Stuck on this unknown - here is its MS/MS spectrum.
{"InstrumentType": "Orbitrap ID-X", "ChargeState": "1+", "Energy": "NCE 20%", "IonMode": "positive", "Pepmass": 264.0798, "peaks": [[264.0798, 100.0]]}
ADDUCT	[M+H]+
FORMULA	C12H13N3O2S
SMILES	O=C(O)C1CCCN(c2ncnc3sccc23)C1
